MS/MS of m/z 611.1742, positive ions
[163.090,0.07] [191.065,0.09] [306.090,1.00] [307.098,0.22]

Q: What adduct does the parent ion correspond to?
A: [2M+H]+
Q: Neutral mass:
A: 305.0834
Q: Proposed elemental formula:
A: C14H15N3O3S
Q: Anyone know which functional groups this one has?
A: carboxylic acid, amide, pyridine, thiazole
Q: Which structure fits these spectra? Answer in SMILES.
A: Cc1ncsc1C(=O)N(CCC(=O)O)Cc1cccnc1
Q: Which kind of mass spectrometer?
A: Bruker timsTOF Pro 2
Q: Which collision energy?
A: 40 eV
Q: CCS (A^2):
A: 229.2
